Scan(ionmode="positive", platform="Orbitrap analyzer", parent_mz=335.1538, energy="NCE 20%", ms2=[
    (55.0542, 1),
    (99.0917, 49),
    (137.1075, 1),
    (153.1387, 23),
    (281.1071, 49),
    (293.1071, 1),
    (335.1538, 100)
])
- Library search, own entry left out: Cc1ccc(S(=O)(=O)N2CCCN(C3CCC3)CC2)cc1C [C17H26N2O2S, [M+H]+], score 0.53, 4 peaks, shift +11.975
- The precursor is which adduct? [M+H]+
- Formula: C16H22N4O2S
- Write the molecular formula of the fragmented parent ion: C16H23N4O2S+
- Write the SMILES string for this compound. O=S1(=O)N=C(CN2CCN(CC3CC3)CC2)Nc2ccccc21
